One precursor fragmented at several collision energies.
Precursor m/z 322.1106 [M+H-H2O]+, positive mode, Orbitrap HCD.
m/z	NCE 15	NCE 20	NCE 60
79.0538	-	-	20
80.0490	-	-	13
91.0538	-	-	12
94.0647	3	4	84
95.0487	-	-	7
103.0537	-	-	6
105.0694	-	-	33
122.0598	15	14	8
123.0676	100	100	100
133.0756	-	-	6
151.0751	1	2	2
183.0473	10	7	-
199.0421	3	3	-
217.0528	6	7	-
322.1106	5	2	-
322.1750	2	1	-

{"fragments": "183.0473 C9H11O2S+, 123.0676 C7H9NO+, 122.0598 C7H8NO+, 105.0694 C8H9+, 94.0647 C6H8N+, 91.0538 C7H7+, 80.0490 C5H6N+, 79.0538 C6H7+", "formula": "C16H21NO5S", "smiles": "COc1cc(C)c(C)cc1S(=O)(=O)NCC(C)(O)c1ccco1"}
